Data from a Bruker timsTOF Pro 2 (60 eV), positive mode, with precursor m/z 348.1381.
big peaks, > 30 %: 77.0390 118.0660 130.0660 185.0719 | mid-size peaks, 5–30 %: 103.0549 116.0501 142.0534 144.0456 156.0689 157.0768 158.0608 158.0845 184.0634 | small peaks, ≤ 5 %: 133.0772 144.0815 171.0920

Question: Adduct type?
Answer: [M+H]+
Question: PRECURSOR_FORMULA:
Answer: C17H22N3O3S+
Question: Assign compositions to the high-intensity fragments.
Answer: 185.0719 C11H9N2O+; 184.0634 C11H8N2O+; 158.0845 C10H10N2+; 157.0768 C10H9N2+; 77.0390 C6H5+
Question: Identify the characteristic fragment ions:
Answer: 77.0390 = phenyl
Question: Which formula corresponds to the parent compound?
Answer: C17H21N3O3S
Question: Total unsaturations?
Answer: 9
Question: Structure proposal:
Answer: Cc1c(C(=O)N2CCS(=O)(=O)C(C)(C)C2)cnn1-c1ccccc1
